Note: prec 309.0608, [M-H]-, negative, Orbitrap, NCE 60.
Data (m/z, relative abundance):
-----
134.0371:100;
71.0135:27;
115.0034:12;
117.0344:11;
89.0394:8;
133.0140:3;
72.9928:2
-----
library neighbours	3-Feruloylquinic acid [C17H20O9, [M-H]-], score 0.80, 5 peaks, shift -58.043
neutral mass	310.0689
candidate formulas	C9H19N4O2PS2 (-2.0 ppm), C16H11FN4S (-2.5 ppm), C14H14O8 (-2.6 ppm), C11H20ClN2O2PS (+2.9 ppm), C8H10ClF3N8 (+3.8 ppm); 31 CHNOPSFCl formulas within 5 ppm
formula	C14H14O8
class	Cinnamic acids and derivatives / Hydroxycinnamic acids and derivatives
np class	Shikimates and Phenylpropanoids > Phenylpropanoids (C6-C3)
name	feruloyl malate
smiles	C(=Cc1ccc(O)c(OC)c1)C(=O)OC(CC(=O)O)C(=O)O
